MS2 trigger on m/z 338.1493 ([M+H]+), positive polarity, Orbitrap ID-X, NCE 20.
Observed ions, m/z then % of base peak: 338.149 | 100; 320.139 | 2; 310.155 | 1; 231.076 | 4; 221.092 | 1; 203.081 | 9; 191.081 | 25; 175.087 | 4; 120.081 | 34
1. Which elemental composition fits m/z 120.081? C8H10N+
2. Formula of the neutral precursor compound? C19H19N3O3
3. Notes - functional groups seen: amide, benzene ring
4. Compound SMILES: CCc1nnc(-c2cccc(OCC(=O)Nc3ccccc3C)c2)o1
